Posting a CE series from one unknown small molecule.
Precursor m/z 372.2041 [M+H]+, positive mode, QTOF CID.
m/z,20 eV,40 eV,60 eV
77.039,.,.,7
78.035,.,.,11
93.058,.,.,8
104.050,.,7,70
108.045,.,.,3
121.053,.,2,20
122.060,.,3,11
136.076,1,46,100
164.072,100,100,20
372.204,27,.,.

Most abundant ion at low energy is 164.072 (C9H10NO2+); at high energy it is 136.076 (C8H10NO+).
1. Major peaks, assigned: 164.072 C9H10NO2+, 136.076 C8H10NO+, 122.060 C7H8NO+, 121.053 C5H5N4+, 104.050 C7H6N+, 78.035 C5H4N+
2. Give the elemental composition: C19H25N5O3
3. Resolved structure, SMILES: COc1cccc(CCC(=O)N2CCC(C3CC3)C2c2n[nH]c(=O)n2C)n1
